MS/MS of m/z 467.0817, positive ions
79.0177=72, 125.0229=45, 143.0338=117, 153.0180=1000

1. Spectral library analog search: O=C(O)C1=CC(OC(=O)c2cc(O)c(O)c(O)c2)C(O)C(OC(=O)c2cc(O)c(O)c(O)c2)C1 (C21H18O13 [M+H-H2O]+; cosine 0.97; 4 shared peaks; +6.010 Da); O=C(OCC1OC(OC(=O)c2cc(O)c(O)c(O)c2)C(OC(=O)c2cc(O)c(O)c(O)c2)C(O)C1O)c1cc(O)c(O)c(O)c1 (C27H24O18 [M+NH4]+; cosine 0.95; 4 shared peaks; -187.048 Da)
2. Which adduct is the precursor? [M+H-H2O]+
3. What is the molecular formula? C20H20O14
4. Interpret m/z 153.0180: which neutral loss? C13H14O9
5. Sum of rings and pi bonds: 11
6. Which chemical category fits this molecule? Benzenoids / Benzene and substituted derivatives
7. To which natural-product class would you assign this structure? Shikimates and Phenylpropanoids / Phenolic acids (C6-C1) / Gallotannins
8. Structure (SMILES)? O=C(OCC1OC(O)C(O)(COC(=O)c2cc(O)c(O)c(O)c2)C1O)c1cc(O)c(O)c(O)c1
9. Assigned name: Hamamelitannin
10. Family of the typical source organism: Hamamelidaceae
11. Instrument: Orbitrap ID-X
12. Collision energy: 60% (normalized)
